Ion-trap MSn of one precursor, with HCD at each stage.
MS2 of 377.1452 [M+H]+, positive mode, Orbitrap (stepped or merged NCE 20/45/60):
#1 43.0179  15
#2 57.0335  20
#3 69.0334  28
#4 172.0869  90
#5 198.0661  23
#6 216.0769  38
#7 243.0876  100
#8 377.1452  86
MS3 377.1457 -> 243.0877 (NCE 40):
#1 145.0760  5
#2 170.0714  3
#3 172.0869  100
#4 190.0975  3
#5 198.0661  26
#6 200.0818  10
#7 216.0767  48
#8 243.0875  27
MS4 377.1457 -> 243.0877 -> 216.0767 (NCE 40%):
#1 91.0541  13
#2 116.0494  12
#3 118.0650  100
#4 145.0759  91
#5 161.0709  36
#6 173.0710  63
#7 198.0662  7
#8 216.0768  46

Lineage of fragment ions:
C17H21N4O6+ -(C5H10O4)-> C12H11N4O2+ -(CHN)-> C11H10N3O2+
Formula	C17H20N4O6
Smiles	Cc1cc2nc3c(=O)[nH]c(=O)nc-3n(CC(O)C(O)C(O)CO)c2cc1C
Name	riboflavin
